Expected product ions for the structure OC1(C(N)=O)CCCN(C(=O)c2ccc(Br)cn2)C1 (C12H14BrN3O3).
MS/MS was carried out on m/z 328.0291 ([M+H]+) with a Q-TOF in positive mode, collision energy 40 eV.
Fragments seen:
m/e	283.0081	212.9663	201.9502	183.9397	173.9553	155.9449	110.0608
norm. int.	17	8	4	68	8	100	4
annotation	C11H12BrN2O2+	C7H6BrN2O+	-	C6H3BrNO+	-	C5H3BrN+	C6H8NO+
CCS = 161.7
